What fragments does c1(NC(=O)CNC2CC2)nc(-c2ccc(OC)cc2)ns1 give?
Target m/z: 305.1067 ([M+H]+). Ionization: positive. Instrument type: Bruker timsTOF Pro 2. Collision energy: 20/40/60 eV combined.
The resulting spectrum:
70.066:6 98.060:7 133.053:31 166.032:33 172.054:4 208.055:100 248.086:8 305.107:7
